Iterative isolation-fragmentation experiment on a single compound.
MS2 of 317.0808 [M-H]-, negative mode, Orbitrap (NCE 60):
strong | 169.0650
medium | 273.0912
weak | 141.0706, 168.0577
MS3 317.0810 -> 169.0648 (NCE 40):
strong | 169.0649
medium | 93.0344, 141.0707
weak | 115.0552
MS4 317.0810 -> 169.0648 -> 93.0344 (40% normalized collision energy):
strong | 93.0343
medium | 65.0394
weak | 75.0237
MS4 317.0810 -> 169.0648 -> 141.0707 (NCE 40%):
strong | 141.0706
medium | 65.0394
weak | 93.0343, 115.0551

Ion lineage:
C20H13O4- -(C8H4O3)-> C12H9O- -(C6H4)-> C6H5O-
C20H13O4- -(C8H4O3)-> C12H9O- -(CO)-> C11H9-
Formula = C20H14O4
Class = Benzene and substituted derivatives / Benzophenones
Name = Fendizoic acid
Smiles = O=C(O)c1ccccc1C(=O)c1ccc(O)c(-c2ccccc2)c1
